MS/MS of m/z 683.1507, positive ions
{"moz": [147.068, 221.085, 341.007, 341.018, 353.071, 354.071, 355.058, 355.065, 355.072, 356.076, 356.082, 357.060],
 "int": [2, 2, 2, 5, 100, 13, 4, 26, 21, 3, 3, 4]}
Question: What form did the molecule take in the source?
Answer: [2M+Na]+
Question: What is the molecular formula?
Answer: C14H19ClN2O3S
Question: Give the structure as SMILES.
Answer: O=C(NCCc1cccc(Cl)c1)NCC1CCS(=O)(=O)C1
Question: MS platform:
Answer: Bruker timsTOF Pro 2
Question: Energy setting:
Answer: 40 eV
Question: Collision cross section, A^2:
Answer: 241.2
